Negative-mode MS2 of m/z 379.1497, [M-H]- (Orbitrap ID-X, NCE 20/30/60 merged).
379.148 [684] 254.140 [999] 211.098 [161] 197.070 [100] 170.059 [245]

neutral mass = 380.1572
candidate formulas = C10H27F2N6O3PS (-0.3 ppm), C17H19F3N6O (-0.7 ppm), C15H24N8S2 (+1.2 ppm), C13H26FN6O2PS (+2.7 ppm); 54 CHNOPSFCl formulas within 5 ppm
formula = C17H19F3N6O
precursor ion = C17H18F3N6O-
fragments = 254.140 C14H16N5-; 211.098 C12H11N4-; 197.070 C10H7N5-; 170.059 C9H6N4-
smiles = CCC1CN(C(=O)NCC(F)(F)F)CC1c1cnc2cnc3[nH]ccc3n12
name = Upadacitinib
